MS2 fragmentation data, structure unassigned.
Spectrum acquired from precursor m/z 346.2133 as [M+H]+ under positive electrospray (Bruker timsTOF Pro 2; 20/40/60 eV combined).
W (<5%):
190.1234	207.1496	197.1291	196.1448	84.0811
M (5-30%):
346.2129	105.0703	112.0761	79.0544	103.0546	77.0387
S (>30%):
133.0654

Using [M+H]+, the arithmetic 346.2133 - 1.0073 gives 345.2060 Da for M.
For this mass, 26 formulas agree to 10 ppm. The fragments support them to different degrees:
C12H27N9OS +0.3 ppm, 98%
C19H27N3O3 +2.3 ppm, 100%
C13H28N7O2P +5.3 ppm, 100%
C12H24FN9O2 +6.7 ppm, 100%
Fragment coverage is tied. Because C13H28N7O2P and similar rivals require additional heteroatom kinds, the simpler C19H27N3O3 is chosen (+2.3 ppm; RDBE 8).
Key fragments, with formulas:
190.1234 C12H16NO+, loss of C7H12N2O2
133.0654 C9H9O+, loss of C10H19N3O2
112.0761 C6H10NO+, loss of C13H18N2O2
105.0703 C8H9+, loss of C11H19N3O3
103.0546 C8H7+, loss of C11H21N3O3
79.0544 C6H7+, loss of C13H21N3O3
77.0387 C6H5+, loss of C13H23N3O3; phenyl
Taken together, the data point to CCc1ccc(C(=O)NC(C)CNC(=O)C2CCCC(=O)N2C)cc1 (C19H27N3O3).
